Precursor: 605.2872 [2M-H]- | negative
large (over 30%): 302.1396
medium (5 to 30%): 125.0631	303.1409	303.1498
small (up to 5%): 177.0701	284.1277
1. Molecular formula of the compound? C17H21NO4
2. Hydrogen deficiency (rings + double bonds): 8
3. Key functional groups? carboxylic acid, amide, benzene ring
4. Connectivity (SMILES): O=C(Cc1ccc2c(c1)CCO2)NC1CCC(C(=O)O)CC1
5. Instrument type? Bruker timsTOF Pro 2
6. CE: 20/40/60 eV combined
7. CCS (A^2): 243.2
